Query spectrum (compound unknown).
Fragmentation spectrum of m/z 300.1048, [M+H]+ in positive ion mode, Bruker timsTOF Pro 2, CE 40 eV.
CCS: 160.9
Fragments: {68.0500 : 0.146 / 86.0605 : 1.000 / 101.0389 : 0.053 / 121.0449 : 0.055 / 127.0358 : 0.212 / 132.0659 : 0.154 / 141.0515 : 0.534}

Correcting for [M+H]+, the parent compound comes out at 300.1048 - 1.0073 = 299.0975 Da.
formula_candidates=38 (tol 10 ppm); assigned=C14H15F2NO4; error=+2.0 ppm; rdbe=7
Going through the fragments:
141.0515 C8H7F2+, loss of C6H9NO4
132.0659 C5H10NO3+, loss of C9H6F2O
127.0358 C7H5F2+, loss of C7H11NO4
121.0449 C8H6F+, loss of C6H10FNO4
101.0389 C8H5+, loss of C6H11F2NO4
86.0605 C4H8NO+, loss of C10H8F2O3
68.0500 C4H6N+, loss of C10H10F2O4
We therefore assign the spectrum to O=C(O)C1CC(O)CN1C(=O)CCc1ccc(F)c(F)c1, a compound of formula C14H15F2NO4.
